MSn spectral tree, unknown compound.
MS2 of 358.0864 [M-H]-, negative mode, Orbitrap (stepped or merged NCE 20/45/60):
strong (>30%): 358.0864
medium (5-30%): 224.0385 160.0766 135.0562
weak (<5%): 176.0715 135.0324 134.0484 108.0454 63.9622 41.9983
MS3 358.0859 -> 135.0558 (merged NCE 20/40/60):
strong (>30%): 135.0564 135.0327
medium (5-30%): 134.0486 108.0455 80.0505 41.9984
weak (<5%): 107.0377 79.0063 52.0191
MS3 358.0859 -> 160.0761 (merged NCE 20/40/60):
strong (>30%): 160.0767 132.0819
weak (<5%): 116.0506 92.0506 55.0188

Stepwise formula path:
C17H16N3O4S- -(C10H9NO3S)-> C7H7N2O-
C17H16N3O4S- -(C7H6N2O3S)-> C10H10NO-
What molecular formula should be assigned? C17H17N3O4S. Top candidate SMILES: O=C1CCCN1c1ccc(S(=O)(=O)Nc2cnc3c(c2)CCO3)cc1.
